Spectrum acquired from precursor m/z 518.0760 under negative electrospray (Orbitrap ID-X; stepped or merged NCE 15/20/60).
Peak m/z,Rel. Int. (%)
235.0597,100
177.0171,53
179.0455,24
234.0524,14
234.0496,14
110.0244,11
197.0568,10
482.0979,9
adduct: [M+Cl]-
formula: C24H19F2N3O4S
neutral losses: ClH (hydrogen chloride) to 482.0979
rdbe: 16
smiles: O=C1c2c(O)c(=O)ccn2N(C2c3ccccc3SCc3c2ccc(F)c3F)C2COCCN12
name: Baloxavir
